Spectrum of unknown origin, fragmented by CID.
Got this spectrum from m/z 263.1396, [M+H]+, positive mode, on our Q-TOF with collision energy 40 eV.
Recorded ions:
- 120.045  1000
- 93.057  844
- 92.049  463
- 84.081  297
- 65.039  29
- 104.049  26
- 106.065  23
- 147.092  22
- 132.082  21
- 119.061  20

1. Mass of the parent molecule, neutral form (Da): 262.1317
2. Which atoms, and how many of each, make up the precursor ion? C14H19N2O3+
3. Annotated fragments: 120.045 C7H6NO+, 93.057 C6H7N+, 92.049 C6H6N+
4. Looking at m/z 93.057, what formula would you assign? C6H7N+
5. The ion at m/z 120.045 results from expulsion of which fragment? C7H13NO2
6. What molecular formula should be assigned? C14H18N2O3
7. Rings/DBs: 7
8. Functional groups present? ester, amide, methoxy, pyridine
9. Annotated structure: COC(=O)C(C)N(C(=O)Cc1cccnc1)C1CC1
10. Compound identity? methyl 2-[N-cyclopropyl-2-(pyridin-3-yl)acetamido]propanoate
